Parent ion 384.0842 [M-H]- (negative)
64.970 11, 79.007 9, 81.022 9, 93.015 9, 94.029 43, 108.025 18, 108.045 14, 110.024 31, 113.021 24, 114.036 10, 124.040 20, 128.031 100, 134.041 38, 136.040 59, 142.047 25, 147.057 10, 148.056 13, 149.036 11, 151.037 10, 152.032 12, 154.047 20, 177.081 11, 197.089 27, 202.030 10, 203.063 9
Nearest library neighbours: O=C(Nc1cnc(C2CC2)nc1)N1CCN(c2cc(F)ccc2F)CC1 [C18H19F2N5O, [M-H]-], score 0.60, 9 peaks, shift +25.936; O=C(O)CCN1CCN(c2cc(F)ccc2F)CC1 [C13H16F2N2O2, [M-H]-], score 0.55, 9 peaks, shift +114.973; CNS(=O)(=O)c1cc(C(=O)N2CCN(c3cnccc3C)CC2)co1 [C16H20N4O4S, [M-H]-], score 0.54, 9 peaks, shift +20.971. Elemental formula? C16H17F2N3O4S. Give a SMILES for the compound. CNS(=O)(=O)c1ccc(C(=O)N2CCN(c3cc(F)ccc3F)CC2)o1. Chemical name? 5-[4-(2,5-difluorophenyl)piperazine-1-carbonyl]-N-methylfuran-2-sulfonamide. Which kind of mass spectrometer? Bruker timsTOF Pro 2. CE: 60 eV. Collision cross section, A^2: 190.2.
